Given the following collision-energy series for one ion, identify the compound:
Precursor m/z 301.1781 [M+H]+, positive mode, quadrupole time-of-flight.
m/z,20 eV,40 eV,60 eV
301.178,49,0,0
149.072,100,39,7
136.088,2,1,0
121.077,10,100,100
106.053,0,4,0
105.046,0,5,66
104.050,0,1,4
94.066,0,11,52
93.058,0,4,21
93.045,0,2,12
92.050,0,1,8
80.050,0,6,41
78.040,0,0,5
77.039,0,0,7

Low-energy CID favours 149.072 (C8H9N2O+), whereas high-energy CID favours 121.077 (C7H9N2+).
Q: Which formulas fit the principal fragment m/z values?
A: 149.072 C8H9N2O+, 121.077 C7H9N2+, 105.046 C6H5N2+, 93.058 C6H7N+, 93.045 C5H5N2+
Q: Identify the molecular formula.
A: C15H20N6O
Q: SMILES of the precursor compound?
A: c1(C2CC2)c(C(=O)NCc2nnc(C)n2C2CC2)cnn1C
